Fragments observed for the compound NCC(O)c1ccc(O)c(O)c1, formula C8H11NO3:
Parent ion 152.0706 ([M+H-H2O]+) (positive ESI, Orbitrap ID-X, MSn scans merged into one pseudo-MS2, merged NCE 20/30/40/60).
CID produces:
[44.0493, 2]
[51.0229, 30]
[53.0385, 6]
[55.0178, 10]
[77.0384, 32]
[79.0540, 21]
[81.0333, 7]
[89.0382, 6]
[95.0490, 35]
[106.0650, 21]
[107.0490, 100]
[109.0281, 6]
[123.0437, 3]
[134.0598, 31]
[135.0438, 34]
[152.0704, 39]
